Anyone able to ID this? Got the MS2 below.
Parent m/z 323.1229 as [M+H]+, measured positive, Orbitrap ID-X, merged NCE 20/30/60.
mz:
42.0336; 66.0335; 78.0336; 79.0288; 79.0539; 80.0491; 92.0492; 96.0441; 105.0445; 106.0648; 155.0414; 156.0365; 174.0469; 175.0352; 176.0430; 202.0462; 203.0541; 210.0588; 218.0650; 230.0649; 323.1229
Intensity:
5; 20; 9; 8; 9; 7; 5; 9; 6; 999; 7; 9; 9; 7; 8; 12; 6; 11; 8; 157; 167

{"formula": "C14H13F3N6", "smiles": "CN(CCc1ccncc1)c1ccc2nnc(C(F)(F)F)n2n1"}
